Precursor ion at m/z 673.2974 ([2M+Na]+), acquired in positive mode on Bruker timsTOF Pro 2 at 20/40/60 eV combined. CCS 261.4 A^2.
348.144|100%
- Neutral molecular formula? C17H19N5O2
- Identify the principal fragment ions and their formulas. 348.144 C17H19N5NaO2+
